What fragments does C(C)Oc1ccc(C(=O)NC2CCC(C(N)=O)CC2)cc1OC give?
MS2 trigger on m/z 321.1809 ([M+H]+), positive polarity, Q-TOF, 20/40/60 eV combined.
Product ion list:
Ion m/z     norm. int.
126.0922    100
179.0711    72
321.1810    66
276.1597    44
151.0396    41
196.0975    37
125.0604    31
81.0701     27
